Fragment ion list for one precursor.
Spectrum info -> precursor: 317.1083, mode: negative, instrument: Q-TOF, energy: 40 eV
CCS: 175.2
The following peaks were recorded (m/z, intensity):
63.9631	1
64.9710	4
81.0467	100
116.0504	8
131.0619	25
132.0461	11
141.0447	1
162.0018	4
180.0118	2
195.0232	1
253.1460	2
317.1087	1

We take [M-H]-, so the intact neutral weighs 317.1083 + 1.0073 = 318.1156 Da.
For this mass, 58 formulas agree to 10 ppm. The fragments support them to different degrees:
C15H18N4O2S +1.7 ppm, 100%
C12H19FN4O3S -1.9 ppm, 100%
C13H23N2O3PS -3.5 ppm, 99%
C14H23ClN2O2S -4.1 ppm, 98%
C10H19ClN8S +4.4 ppm, 94%
Equal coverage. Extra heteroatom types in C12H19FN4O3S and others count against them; C15H18N4O2S stands (+1.7 ppm, RDBE 9).
Annotated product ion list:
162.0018 C8H4NOS-, loss of C7H13N3O
116.0504 C8H6N-, loss of C7H11N3O2S
81.0467 C4H5N2-, loss of C11H12N2O2S
64.9710 HO2S-, loss of C15H16N4
Bond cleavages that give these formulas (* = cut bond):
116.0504 *c1ccc(C#N)cc1C
81.0467 *n1ccnc1C
Best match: 4-cyano-2-methyl-N-[3-(2-methyl-1H-imidazol-1-yl)propyl]benzene-1-sulfonamide (C15H18N4O2S), SMILES Cc1cc(C#N)ccc1S(=O)(=O)NCCCn1ccnc1C
